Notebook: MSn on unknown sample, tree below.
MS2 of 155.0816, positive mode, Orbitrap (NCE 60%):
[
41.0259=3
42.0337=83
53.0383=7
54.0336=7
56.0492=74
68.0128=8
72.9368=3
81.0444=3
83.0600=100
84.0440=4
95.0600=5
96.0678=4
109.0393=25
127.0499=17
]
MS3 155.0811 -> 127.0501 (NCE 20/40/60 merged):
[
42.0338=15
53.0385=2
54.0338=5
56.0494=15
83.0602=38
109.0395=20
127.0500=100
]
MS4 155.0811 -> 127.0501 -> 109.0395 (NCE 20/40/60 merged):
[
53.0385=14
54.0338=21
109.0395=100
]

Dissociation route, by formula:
C7H11N2O2+ -(C2H4)-> C5H7N2O2+ -(H2O)-> C5H5N2O+
1. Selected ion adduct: [M+H]+
2. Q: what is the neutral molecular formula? C7H10N2O2
3. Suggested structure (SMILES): CCn1cc(C(=O)O)c(C)n1
4. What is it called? 1-Ethyl-3-methyl-1H-pyrazole-4-carboxylic acid
